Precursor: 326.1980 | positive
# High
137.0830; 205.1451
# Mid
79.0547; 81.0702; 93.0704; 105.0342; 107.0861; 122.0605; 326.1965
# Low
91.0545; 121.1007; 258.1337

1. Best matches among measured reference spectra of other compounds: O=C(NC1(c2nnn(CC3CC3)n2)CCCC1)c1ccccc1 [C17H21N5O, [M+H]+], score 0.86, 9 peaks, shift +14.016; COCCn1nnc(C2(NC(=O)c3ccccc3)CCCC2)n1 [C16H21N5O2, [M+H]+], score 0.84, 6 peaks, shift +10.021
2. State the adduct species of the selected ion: [M+H-H2O]+
3. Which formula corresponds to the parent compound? C18H25N5O2
4. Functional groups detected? amide, alcohol, benzene ring
5. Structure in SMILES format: CC(C)(O)CCn1nnc(C2(NC(=O)c3ccccc3)CCCC2)n1
6. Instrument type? Bruker timsTOF Pro 2
7. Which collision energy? 20 eV
8. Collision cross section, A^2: 180.2
